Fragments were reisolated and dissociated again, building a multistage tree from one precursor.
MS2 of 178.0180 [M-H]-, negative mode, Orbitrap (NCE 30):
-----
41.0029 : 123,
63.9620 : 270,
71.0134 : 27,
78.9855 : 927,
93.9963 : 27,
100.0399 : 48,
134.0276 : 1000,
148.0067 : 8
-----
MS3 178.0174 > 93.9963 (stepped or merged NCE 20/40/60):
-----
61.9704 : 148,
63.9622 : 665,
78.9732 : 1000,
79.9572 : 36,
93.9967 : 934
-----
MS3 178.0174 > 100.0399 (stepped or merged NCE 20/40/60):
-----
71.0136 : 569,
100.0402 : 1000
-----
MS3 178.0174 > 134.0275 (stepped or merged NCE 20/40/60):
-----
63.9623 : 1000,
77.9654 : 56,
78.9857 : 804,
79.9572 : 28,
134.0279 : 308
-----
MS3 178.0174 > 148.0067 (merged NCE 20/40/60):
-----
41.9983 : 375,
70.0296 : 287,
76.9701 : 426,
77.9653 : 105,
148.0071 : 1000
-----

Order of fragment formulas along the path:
C5H8NO4S- -(C4H4O2)-> CH4NO2S-
C5H8NO4S- -(CH2O2S)-> C4H6NO2-
C5H8NO4S- -(CO2)-> C4H8NO2S-
C5H8NO4S- -(CH2O)-> C4H6NO3S-
FORMULA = C5H9NO4S
SMILES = CS(=O)(=O)N1CC(C(=O)O)C1
